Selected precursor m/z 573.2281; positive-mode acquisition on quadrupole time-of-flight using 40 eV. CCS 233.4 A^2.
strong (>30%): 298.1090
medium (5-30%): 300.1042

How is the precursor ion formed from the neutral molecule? [2M+Na]+
What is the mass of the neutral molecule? 275.1191
Predicted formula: C12H21NO4S
Which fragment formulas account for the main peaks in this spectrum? 298.1090 C12H21NNaO4S+
